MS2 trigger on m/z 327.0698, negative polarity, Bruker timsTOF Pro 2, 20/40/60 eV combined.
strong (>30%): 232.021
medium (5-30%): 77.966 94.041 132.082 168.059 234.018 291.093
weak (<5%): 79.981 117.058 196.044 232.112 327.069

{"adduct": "[M-H]-", "formula": "C13H17ClN4O2S", "smiles": "CC(C)c1ccc(Cl)c(S(=O)(=O)NC(C)c2nc[nH]n2)c1"}
